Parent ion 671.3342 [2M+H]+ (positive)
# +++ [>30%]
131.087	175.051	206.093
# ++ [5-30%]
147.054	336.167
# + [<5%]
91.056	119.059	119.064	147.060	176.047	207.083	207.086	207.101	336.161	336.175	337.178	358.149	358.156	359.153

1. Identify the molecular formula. C20H21N3O2
2. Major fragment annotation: 206.093 C10H12N3O2+; 175.051 C9H7N2O2+; 147.054 C8H7N2O+; 131.087 C10H11+
3. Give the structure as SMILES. Cc1ccn(CC(=O)N(C)C2CCCc3ccccc32)c(=O)c1C#N
4. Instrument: Bruker timsTOF Pro 2
5. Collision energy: stepped 20/40/60 eV
6. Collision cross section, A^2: 242.6
